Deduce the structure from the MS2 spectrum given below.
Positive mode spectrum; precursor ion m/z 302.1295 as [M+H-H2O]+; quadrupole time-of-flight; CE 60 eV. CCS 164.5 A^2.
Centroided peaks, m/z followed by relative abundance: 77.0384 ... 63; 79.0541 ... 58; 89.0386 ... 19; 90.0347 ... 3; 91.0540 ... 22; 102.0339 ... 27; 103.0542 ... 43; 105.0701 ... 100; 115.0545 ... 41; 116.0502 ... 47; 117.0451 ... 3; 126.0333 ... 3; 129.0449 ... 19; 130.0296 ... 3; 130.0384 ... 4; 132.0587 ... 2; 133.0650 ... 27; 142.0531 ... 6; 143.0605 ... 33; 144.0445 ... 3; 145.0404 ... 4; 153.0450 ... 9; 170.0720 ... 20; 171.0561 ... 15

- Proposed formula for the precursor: C19H16N3O+
- Label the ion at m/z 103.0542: C8H7+
- Motif-indicating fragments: 91.0540 = benzyl/tropylium; 77.0384 = phenyl
- Elemental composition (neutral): C19H17N3O2
- Groups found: amide; alcohol; benzene ring; pyrazole
- Molecule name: N-[(1R,2S)-2-hydroxy-2,3-dihydro-1H-inden-1-yl]-2-(1H-pyrazol-1-yl)benzamide
- Structure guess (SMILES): O=C(NC1c2ccccc2CC1O)c1ccccc1-n1cccn1
